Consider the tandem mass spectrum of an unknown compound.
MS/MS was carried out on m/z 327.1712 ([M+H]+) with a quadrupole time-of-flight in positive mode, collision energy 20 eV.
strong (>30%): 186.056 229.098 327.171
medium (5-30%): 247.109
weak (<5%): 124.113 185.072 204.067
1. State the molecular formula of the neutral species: C19H22N2O3
2. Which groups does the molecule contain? amide, benzene ring, morpholine
3. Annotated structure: Cc1oc(-c2ccccc2)nc1C(=O)N1CCOC2CCCCC21
